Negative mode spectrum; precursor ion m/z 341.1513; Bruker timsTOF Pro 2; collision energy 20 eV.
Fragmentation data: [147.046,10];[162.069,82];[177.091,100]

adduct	[M-H]-
formula	C19H22N2O4
precursor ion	C19H21N2O4-
fragments	177.091 C11H13O2-; 162.069 C10H10O2-; 147.046 C9H7O2-
smiles	COc1cc2c(cc1OC)CCN(C(C(=O)O)c1cccnc1)CC2
